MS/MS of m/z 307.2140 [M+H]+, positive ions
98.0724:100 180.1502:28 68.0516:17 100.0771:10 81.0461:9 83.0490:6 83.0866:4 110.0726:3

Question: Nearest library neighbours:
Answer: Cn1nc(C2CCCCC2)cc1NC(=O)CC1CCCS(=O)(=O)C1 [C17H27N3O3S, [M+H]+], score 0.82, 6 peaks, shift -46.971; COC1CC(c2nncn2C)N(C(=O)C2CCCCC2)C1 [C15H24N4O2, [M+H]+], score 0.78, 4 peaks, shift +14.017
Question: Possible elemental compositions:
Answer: C16H26N4O2 (+3.7 ppm), C16H34OS2 (+5.3 ppm), C15H30O6 (+8.1 ppm); 12 CHNOPSFCl formulas within 10 ppm
Question: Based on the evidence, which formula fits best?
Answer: C16H26N4O2
Question: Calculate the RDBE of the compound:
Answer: 6
Question: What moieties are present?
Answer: amide; methoxy; secondary amine; pyrrolidine; pyrazole
Question: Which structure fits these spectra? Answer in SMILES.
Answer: O=C(Nc1cc(C2CCCCC2)nn1C)C1CC(OC)CN1
Question: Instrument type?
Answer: Bruker timsTOF Pro 2
Question: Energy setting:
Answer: 60 eV
Question: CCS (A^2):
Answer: 178.8
